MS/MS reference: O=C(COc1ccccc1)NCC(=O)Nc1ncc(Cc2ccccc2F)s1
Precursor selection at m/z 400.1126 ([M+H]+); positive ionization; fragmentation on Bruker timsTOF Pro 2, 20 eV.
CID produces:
209.0549	999	C10H10FN2S+
400.1139	450	C20H19FN3O3S+
382.1025	93	C20H17FN3O2S+
211.0505	48
164.0712	39
CCS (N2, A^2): 200.1
